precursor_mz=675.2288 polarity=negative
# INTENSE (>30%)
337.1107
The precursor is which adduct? [2M-H]-. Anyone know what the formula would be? C18H15FN4O2. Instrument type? Bruker timsTOF Pro 2. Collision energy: 20 eV. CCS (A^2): 249.9.
